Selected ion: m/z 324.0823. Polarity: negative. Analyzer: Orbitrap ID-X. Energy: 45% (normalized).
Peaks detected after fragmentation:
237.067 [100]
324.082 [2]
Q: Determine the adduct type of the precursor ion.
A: [M-H]-
Q: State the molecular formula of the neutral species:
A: C17H15N3O2S
Q: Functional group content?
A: amide, benzene ring
Q: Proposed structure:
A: CCc1nnc(NC(=O)c2ccc(Oc3ccccc3)cc2)s1
Q: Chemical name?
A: N-(5-ethyl-1,3,4-thiadiazol-2-yl)-4-phenoxybenzamide
